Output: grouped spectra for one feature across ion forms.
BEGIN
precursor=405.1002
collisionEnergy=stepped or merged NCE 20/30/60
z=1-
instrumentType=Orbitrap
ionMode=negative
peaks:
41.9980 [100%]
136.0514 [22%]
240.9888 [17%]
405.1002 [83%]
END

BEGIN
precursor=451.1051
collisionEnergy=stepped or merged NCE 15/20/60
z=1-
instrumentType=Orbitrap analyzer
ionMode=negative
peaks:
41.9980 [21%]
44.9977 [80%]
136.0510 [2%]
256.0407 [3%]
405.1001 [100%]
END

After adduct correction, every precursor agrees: 406.1075 from 405.1002 as [M-H]-; 406.1069 from 451.1051 as [M+HCOO]-.
Formula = C19H17F3N4OS
Fragments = from the [M+HCOO]- precursor, 405.1001 C19H16F3N4OS-, 41.9980 CNO-
Smiles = NC(=O)c1cnccc1N1CCC(c2nc3cc(C(F)(F)F)ccc3s2)CC1
